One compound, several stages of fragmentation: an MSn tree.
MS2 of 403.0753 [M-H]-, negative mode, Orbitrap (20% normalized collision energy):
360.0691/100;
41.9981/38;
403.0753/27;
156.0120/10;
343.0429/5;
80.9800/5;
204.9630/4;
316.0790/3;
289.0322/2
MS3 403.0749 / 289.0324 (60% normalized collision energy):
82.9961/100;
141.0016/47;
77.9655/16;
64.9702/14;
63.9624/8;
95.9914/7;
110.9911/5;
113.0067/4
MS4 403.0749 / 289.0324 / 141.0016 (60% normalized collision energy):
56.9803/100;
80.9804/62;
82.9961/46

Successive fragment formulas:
C14H19N4O6S2-, minus C4H6N2O2 gives C10H13N2O4S2-, minus C4H8N2O2S gives C6H5O2S-
Provide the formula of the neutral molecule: C14H20N4O6S2. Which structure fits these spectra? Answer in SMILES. O=C(NC(N)=O)C(C)N1CCN(S(=O)(=O)c2cc(C(=O)OC)cs2)CC1.
